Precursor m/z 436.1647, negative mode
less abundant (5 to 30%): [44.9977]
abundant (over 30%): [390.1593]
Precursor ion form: [M+HCOO]-
Which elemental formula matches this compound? C20H26ClN3O3
Functional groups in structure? amide; lactam; benzene ring; piperidine; aryl chloride
Connectivity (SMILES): CC(C)N1CC(NC(=O)C2CCCN(C(=O)c3ccc(Cl)cc3)C2)CC1=O
Instrument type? Orbitrap ID-X
CE: NCE 20
